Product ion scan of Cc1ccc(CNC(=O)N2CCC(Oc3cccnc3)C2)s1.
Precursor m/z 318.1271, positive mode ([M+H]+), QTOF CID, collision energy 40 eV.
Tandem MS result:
70.065;2|77.039;3|78.034;3|78.046;3|96.045;42|111.027;100|113.023;3|120.044;47|125.070;4|133.051;3|148.076;10|162.056;3|163.051;27|191.082;35
CCS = 164.2
